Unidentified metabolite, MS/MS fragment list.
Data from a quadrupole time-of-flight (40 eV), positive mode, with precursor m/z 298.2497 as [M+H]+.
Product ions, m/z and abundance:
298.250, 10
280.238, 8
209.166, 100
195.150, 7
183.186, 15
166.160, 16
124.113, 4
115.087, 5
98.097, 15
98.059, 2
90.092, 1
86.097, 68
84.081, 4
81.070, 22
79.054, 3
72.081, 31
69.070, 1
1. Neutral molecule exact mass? 297.2416
2. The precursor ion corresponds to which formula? C16H32N3O2+
3. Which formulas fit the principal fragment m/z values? 280.238 C16H30N3O+, 209.166 C12H21N2O+, 183.186 C11H23N2+, 166.160 C11H20N+, 98.097 C6H12N+, 86.097 C5H12N+, 81.070 C6H9+, 72.081 C4H10N+
4. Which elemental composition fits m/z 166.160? C11H20N+
5. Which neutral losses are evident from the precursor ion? H2O (water) to 280.238
6. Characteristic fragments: 84.081 = tetrahydropyridinium (piperidine type)
7. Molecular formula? C16H31N3O2
8. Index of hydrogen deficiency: 3
9. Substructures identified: alcohol; tertiary amine; urea; piperidine
10. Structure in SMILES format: CC(C)(O)CNC(=O)NC1CCC(N2CCCCC2)CC1
